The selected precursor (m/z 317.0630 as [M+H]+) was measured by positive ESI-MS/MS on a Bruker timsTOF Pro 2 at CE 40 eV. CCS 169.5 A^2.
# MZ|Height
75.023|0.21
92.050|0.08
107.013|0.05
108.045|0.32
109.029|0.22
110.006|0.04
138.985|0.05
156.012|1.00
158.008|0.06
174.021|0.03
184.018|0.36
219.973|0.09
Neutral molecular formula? C12H16N2O4S2. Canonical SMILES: CC1=CCN(S(=O)(=O)c2cccc(S(N)(=O)=O)c2)CC1.
